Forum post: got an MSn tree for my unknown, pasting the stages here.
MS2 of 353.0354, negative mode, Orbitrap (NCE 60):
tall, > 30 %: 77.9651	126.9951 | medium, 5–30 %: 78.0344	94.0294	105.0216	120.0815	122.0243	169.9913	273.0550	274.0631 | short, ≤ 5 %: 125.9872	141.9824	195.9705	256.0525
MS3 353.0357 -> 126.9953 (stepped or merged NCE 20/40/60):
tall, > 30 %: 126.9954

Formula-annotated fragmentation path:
C15H14ClN2O4S- -(C9H10N2O3S)-> C6H4ClO-
- Anyone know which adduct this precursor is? [M-H]-
- Assigned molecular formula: C15H15ClN2O4S
- Assigned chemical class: Benzene and substituted derivatives / Anilides
- What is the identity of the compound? Xipamide
- Output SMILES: Cc1cccc(C)c1NC(=O)c1cc(S(N)(=O)=O)c(Cl)cc1O
